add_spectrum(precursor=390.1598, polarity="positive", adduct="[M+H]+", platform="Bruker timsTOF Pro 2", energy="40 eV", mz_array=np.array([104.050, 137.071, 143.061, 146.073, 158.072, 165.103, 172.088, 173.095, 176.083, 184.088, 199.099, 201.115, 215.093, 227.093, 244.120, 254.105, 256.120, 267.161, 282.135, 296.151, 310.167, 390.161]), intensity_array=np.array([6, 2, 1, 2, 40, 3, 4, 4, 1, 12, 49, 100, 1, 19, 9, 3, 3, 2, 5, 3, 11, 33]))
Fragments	227.093 C12H11N4O+; 201.115 C11H13N4+; 199.099 C11H11N4+; 184.088 C11H10N3+; 158.072 C9H8N3+
Formula	C18H23N5O3S
Smiles	N1(C(=O)NCC2(CS(C)(=O)=O)CC2)CCn2c(nnc2-c2ccccc2)C1
